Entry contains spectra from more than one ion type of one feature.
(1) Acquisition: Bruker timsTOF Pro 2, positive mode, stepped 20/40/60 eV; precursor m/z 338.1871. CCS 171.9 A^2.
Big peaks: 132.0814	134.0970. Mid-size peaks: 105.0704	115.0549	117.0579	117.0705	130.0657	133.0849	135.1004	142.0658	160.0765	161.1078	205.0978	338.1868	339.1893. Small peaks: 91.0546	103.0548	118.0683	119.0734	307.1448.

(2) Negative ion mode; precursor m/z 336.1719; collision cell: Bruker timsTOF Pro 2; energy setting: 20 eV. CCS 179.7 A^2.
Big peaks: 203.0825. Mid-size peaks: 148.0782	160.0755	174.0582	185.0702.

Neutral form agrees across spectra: 337.1798 from 338.1871 as [M+H]+, 337.1792 from 336.1719 as [M-H]-.
Which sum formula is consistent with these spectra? C20H23N3O2
Label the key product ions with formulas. from the [M-H]- precursor, 203.0825 C11H11N2O2-; 185.0702 C11H9N2O-; 160.0755 C10H10NO-; 148.0782 C9H10NO-
Structural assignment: CNC(=O)c1cccc(CCNC(=O)N2CCc3ccccc3C2)c1
Chemical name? N-{2-[3-(methylcarbamoyl)phenyl]ethyl}-1,2,3,4-tetrahydroisoquinoline-2-carboxamide
